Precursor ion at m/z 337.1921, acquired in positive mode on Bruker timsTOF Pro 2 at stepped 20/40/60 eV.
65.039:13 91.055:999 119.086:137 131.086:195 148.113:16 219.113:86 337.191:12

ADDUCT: [M+H]+
NEUTRAL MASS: 336.1838
CANDIDATE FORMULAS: C13H26ClFN6O (+2.3 ppm), C21H24N2O2 (+3.1 ppm), C13H29ClN6S (-4.4 ppm); 30 CHNOPSFCl formulas within 10 ppm
FORMULA: C21H24N2O2
FRAGMENTS: 219.113 C12H15N2O2+, 131.086 C10H11+, 119.086 C9H11+, 91.055 C7H7+
GROUPS: amide, benzene ring
SMILES: CCC(NC(=O)C(=O)N(Cc1ccccc1)C1CC1)c1ccccc1
